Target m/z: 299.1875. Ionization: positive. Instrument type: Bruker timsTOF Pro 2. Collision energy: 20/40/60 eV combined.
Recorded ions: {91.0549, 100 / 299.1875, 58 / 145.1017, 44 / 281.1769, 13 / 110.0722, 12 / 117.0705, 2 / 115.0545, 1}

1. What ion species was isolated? [M+H]+
2. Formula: C17H22N4O
3. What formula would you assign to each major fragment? 281.1769 C17H21N4+; 145.1017 C11H13+; 91.0549 C7H7+
4. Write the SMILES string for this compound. C(Cc1ncnn1C)NC(=O)C1(Cc2ccccc2)CCC1
